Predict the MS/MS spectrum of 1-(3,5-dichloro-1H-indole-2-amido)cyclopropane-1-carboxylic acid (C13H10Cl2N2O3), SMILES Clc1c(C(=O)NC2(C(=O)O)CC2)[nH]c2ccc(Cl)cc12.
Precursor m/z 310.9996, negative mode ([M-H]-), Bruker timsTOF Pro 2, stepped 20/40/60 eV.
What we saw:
(310.999,38) [C13H9Cl2N2O3-]; (267.010,64) [C12H9Cl2N2O-]; (208.967,4) [C9H3Cl2N2-]; (183.973,100) [C8H4Cl2N-]; (147.996,21) [C8H3ClN-]
CCS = 244.8
